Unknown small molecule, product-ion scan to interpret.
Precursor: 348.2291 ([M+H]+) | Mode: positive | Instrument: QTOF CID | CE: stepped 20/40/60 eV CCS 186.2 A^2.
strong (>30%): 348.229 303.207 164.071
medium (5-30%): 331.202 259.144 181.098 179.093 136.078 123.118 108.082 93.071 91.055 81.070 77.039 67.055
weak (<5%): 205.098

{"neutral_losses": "CH3NO (formamide (or NH3 + CO)) to 303.207", "formula": "C19H29N3O3", "smiles": "CC(C)c1cc(C(=O)N2CCCC(CC(C)(C)C(N)=O)C2)cc(O)n1"}
